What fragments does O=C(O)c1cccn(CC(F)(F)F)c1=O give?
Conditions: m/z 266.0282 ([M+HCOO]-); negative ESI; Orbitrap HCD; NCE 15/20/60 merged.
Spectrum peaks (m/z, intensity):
# above 30% of base peak
44.998 [CHO2-] / 176.032 [C7H5F3NO-] / 220.022 [C8H5F3NO3-]
# 5-30%
68.996 [CF3-] / 88.019 [C6H2N-] / 116.014 [C7H2NO-] / 136.020 [C7H3FNO-] / 156.026 [C7H4F2NO-]
